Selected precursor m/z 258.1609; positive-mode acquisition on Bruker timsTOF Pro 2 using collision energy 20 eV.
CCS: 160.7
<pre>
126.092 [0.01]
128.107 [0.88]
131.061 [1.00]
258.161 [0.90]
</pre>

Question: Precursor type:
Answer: [M+H]+
Question: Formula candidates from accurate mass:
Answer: C12H20FN3O2 (-1.3 ppm), C15H19N3O (+3.2 ppm), C9H21F2N3O3 (-5.7 ppm), C10H19F4N3 (+8.2 ppm); 9 CHNOPSFCl formulas within 10 ppm
Question: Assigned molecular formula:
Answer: C15H19N3O
Question: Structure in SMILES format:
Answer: c1cccc2[nH]nc(CN3CCCC4COCC43)c12
